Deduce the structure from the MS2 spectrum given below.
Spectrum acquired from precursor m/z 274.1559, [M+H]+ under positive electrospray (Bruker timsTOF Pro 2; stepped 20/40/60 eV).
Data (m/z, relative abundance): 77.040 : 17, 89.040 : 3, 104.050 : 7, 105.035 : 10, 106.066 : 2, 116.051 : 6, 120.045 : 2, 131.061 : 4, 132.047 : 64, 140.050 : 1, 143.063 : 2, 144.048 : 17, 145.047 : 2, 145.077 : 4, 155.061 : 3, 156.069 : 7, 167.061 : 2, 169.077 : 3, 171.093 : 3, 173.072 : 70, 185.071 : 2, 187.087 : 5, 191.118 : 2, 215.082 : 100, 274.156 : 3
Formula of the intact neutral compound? C15H19N3O2. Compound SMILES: Cc1cc(CNc2ccccc2C(=O)NC(C)C)no1.
